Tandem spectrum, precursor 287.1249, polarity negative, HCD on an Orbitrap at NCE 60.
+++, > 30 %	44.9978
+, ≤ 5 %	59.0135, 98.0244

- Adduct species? [M+HCOO]-
- Chemical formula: C11H18N2O4
- Precursor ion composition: C12H19N2O6-
- Peak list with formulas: 98.0244 C4H4NO2-; 44.9978 CHO2-
- How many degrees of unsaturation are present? 4
- SMILES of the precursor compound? C1CC(=O)N(CCCCCN(O)C(C)=O)C1=O
- Name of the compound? UNII-73HDP58ZFK
